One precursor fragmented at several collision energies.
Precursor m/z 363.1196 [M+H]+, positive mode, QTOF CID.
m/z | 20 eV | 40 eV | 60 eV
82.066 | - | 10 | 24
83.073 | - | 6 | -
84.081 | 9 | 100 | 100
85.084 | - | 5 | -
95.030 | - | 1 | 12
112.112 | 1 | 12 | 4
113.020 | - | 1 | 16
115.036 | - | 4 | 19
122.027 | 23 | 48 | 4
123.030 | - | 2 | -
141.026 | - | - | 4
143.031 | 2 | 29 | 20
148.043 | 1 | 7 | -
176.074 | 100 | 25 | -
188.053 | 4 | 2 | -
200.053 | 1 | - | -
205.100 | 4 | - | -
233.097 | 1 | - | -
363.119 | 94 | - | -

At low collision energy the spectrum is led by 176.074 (C7H14NO2S+); at high energy, 84.081 (C5H10N+) takes over.
1. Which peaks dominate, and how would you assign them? 176.074 C7H14NO2S+; 143.031 C7H5F2O+; 122.027 C3H8NO2S+; 115.036 C6H5F2+; 113.020 C6H3F2+; 84.081 C5H10N+; 82.066 C5H8N+
2. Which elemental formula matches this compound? C15H20F2N2O4S
3. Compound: 2-(2,4-difluorophenoxy)-N-[1-(ethanesulfonyl)piperidin-4-yl]acetamide
4. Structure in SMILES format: CCS(=O)(=O)N1CCC(NC(=O)COc2ccc(F)cc2F)CC1
